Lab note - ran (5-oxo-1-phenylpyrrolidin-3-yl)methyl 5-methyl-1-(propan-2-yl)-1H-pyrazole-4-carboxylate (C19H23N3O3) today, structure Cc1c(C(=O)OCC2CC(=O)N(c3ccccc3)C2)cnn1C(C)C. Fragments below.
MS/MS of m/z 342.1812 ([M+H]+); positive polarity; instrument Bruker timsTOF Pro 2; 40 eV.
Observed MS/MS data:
- 104.0499: 2.1
- 106.0654: 7.3
- 109.0402: 100.0
- 146.0975: 3.1
- 151.0876: 32.6
- 174.0924: 4.7
